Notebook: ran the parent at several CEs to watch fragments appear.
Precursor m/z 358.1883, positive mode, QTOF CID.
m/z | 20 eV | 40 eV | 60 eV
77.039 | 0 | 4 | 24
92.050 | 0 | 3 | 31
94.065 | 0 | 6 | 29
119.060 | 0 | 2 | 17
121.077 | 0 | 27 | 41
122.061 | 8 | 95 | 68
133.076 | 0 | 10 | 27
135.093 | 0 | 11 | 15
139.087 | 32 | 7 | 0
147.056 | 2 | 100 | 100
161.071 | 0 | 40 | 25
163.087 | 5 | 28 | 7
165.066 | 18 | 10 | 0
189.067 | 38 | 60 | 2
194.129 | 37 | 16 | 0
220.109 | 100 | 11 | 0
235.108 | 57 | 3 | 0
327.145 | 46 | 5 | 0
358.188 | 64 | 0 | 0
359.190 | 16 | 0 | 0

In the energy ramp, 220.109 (C11H14N3O2+) starts as the base peak and 147.056 (C8H7N2O+) ends as it.
ADDUCT: [M+H]+
FORMULA: C18H23N5O3
SMILES: COc1cccc(CNC(=O)C2CCC(=O)N(C)C2c2ccnn2C)n1
